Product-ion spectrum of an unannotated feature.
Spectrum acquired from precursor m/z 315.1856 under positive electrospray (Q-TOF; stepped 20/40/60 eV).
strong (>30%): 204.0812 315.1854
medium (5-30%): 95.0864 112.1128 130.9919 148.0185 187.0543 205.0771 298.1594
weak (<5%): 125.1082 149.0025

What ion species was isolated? [M+H]+. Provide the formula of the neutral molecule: C14H26N4O2S. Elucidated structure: CCC(C)n1cnc(S(=O)(=O)NC2CCCCC2CN)c1.
